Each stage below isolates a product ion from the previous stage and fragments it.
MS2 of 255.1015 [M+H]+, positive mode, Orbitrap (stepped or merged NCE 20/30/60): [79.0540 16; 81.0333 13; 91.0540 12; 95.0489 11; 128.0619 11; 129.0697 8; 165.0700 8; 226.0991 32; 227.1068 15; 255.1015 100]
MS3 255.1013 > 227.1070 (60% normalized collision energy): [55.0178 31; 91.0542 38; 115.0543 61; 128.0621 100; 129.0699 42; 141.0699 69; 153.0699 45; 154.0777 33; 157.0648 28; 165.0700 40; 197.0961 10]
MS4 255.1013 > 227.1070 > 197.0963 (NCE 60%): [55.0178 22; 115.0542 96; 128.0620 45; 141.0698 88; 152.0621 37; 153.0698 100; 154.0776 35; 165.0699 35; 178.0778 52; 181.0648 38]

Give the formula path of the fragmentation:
C16H15O3+ -(CO)-> C15H15O2+ -(CH2O)-> C14H13O+
- Candidate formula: C16H14O3
- Resolved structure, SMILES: O=C1C(=Cc2ccco2)CCCC1=Cc1ccco1
